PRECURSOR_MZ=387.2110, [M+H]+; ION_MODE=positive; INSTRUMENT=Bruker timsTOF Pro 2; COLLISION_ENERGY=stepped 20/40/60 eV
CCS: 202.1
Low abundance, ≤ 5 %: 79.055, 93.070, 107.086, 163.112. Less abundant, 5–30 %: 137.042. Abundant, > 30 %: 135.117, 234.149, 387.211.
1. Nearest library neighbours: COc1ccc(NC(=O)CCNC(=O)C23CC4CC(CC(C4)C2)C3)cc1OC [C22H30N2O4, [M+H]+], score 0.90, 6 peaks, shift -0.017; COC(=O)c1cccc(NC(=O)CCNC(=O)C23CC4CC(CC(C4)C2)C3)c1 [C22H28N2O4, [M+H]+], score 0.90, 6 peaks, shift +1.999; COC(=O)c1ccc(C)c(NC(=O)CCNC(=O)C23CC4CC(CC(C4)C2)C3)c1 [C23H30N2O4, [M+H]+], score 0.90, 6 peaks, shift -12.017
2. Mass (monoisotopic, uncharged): 386.2028
3. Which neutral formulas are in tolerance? C11H27FN8O6 (-0.1 ppm), C20H35O3PS (-1.9 ppm), C22H30N2O2S (+2.4 ppm), C17H36FO4PS (-4.8 ppm), C19H28F2N2O4 (+5.2 ppm); 76 CHNOPSFCl formulas within 10 ppm
4. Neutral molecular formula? C22H30N2O2S
5. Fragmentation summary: 234.149 C14H20NO2+, 137.042 C8H9S+, 135.117 C10H15+
6. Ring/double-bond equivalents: 9
7. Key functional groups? amide; thioether; benzene ring
8. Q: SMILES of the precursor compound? C1C2CC3CC(C2)CC1(C(=O)NCCC(=O)NCCSc1ccccc1)C3
